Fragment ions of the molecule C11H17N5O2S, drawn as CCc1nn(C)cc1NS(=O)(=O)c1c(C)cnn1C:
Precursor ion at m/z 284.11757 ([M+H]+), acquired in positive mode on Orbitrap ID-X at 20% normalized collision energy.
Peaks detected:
mass/charge   Rel. Int.
-----------------------
   70.05217           7
   84.06782           8
   97.07570           2
  124.08654          35
  125.09439          29
  188.04872           5
  220.15564           2
  284.11798         100
